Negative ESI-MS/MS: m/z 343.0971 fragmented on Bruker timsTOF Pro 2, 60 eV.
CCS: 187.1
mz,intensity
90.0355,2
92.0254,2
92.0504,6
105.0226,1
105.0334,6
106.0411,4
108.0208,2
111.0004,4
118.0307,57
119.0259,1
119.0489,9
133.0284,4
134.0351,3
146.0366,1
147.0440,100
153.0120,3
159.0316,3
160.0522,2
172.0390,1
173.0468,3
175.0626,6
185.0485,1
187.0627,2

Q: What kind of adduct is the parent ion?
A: [M-H]-
Q: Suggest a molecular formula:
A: C17H17ClN4O2
Q: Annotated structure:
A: O=c1cc(CN2CCOC(c3ccc(Cl)cc3)C2)[nH]c2ccnn12
